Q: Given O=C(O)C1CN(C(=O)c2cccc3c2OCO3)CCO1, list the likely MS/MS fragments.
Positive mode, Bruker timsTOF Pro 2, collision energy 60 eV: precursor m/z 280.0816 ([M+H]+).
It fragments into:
65.039	3 C5H5+,
77.040	5 C6H5+,
91.018	9 C6H3O+,
93.034	5 C6H5O+,
121.029	18 C7H5O2+,
149.024	100 C8H5O3+
Collision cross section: 156.0
